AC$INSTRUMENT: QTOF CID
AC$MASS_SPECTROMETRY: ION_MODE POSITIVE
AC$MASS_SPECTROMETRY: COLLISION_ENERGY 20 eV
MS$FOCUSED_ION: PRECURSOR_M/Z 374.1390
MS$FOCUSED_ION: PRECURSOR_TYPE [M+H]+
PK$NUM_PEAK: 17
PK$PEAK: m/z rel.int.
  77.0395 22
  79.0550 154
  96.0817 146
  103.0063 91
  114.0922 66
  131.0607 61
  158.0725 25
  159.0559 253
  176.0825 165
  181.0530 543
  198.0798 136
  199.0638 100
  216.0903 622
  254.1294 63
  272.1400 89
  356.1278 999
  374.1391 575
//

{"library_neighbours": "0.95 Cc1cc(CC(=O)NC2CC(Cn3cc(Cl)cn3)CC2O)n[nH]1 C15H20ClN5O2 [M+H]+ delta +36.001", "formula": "C18H20ClN5O2", "neutral_losses": "H2O (water) to 356.1278", "smiles": "O=C(Cc1n[nH]c2ccccc12)NC1CC(Cn2cc(Cl)cn2)CC1O"}
